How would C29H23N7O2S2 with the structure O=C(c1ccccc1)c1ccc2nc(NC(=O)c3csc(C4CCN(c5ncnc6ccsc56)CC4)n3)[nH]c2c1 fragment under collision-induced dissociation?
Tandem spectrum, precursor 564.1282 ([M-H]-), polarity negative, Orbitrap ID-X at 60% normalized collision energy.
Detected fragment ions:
Short (≤ 5 %) at m/z 244.050 / 259.074 / 303.088 / 367.118 / 521.121.
Medium (5–30 %) at m/z 236.082.
Tall (> 30 %) at m/z 262.061.
